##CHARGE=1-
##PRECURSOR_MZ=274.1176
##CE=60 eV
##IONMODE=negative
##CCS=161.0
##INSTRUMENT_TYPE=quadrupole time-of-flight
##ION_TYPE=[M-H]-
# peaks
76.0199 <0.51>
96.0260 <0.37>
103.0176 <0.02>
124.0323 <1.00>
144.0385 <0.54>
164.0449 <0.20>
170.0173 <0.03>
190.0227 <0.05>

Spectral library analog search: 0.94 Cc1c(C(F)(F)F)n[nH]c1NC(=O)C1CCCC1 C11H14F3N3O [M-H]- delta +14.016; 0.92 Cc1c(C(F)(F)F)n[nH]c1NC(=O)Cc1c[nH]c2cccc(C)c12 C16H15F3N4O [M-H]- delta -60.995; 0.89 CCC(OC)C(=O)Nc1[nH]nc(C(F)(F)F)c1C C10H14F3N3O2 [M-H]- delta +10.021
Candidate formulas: C12H16F3N3O (+1.2 ppm), C7H19F2N5O2S (+7.7 ppm), C12H22ClN3S (+9.4 ppm); 16 CHNOPSFCl formulas within 10 ppm
Assigned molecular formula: C12H16F3N3O
What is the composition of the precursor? C12H15F3N3O-
Formula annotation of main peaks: 164.0449 C5H5F3N3-
Structure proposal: Cc1c(C(F)(F)F)n[nH]c1NC(=O)CC(C)C1CC1
